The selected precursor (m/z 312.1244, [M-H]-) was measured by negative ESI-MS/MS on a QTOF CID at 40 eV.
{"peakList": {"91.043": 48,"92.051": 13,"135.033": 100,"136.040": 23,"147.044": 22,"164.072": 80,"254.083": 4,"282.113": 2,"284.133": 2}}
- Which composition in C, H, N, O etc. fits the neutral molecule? C18H19NO4
- Which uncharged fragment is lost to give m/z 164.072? C9H8O2
- Calc. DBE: 10
- What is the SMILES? C1=C(C)CC2C(=O)N(c3ccc(C(=O)OCC)cc3)C(=O)C2C1
